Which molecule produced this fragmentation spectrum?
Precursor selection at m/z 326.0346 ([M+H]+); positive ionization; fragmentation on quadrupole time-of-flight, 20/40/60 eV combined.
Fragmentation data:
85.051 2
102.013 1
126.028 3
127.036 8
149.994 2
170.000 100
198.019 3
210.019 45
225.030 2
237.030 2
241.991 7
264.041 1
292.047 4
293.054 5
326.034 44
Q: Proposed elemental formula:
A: C12H9F2N5S2
Q: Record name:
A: 5-({[4-(2,6-difluorophenyl)-1,3-thiazol-2-yl]methyl}sulfanyl)-4H-1,2,4-triazol-3-amine
Q: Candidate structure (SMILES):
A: c1(F)cccc(F)c1-c1csc(CSc2nnc(N)[nH]2)n1
